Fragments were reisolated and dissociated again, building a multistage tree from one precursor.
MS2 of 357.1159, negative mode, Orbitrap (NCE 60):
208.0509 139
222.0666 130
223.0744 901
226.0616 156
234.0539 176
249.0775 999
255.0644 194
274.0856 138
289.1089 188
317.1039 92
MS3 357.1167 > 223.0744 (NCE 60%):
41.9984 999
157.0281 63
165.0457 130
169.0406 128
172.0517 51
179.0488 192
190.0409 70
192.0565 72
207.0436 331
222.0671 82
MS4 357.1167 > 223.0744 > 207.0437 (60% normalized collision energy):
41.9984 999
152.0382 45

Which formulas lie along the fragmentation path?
C18H15F2N4O2- -(C5H6F2NO)-> C13H9N3O- -(CH4)-> C12H5N3O-
Adduct: [M-H]-
Formula: C18H16F2N4O2
Smiles: C1CC1(NC(=O)c1cccc(-c2cnc3[nH]c(=O)n(C)c3c2)c1)C(F)F
